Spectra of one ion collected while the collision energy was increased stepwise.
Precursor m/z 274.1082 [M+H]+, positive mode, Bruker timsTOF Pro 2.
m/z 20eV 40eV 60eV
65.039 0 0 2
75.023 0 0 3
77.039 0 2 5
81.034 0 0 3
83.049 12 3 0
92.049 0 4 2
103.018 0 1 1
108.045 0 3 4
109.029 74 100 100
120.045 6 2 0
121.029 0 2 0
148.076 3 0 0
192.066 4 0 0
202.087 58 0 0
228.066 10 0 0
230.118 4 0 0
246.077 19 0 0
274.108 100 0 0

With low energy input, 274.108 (C15H16NO4+) is the prominent product ion; with high energy input, 109.029 (C6H5O2+) is.
- Major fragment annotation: 246.077 C13H12NO4+, 202.087 C12H12NO2+, 109.029 C6H5O2+, 83.049 C5H7O+
- Which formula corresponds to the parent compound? C15H15NO4
- SMILES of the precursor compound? CCOC(=O)c1ccc(NC(=O)c2ccc(C)o2)cc1
